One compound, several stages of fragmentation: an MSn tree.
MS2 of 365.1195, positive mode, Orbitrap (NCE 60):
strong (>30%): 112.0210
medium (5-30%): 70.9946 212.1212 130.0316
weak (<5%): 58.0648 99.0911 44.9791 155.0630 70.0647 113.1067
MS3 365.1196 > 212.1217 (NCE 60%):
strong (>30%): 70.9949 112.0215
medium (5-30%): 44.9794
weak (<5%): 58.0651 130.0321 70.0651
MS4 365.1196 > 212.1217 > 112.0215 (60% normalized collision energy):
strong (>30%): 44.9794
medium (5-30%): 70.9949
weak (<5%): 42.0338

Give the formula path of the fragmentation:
C17H22ClN4OS+ -(C7H4ClNO)-> C10H18N3S+ -(C5H12N2)-> C5H6NS+
Precursor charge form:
[M+H]+
Formula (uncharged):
C17H21ClN4OS
Candidate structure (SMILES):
c1ccc(NC(=O)N2CCCN(Cc3csc(C)n3)CC2)cc1Cl
